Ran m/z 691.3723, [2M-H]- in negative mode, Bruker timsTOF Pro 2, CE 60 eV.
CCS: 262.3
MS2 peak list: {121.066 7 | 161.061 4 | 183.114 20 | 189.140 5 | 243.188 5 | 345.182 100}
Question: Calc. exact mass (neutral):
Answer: 346.1893
Question: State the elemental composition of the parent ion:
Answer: C38H51N4O8-
Question: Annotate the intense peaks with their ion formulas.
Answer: 345.182 C19H25N2O4-; 243.188 C16H23N2-; 189.140 C12H17N2-; 183.114 C9H15N2O2-; 121.066 C8H9O-
Question: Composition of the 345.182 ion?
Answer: C19H25N2O4-
Question: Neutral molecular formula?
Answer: C19H26N2O4
Question: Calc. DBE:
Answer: 8
Question: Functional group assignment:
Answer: carboxylic acid; amide; tertiary amine; benzene ring; piperazine
Question: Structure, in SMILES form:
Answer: Cc1cc(C)cc(OCC(=O)N2CCN(C(C(=O)O)C3CC3)CC2)c1
Question: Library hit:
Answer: 2-cyclopropyl-2-{4-[2-(3,5-dimethylphenoxy)acetyl]piperazin-1-yl}acetic acid
